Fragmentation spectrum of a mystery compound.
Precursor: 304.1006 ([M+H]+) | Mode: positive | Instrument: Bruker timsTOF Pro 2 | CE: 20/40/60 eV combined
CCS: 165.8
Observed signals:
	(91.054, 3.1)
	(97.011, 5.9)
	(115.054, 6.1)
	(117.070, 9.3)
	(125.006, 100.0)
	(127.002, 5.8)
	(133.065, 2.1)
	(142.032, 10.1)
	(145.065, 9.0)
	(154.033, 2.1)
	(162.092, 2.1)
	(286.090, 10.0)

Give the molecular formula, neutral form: C16H17NO3S
Structure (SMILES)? Cc1ccc(C(=O)NCC(Cc2ccccc2)C(=O)O)s1
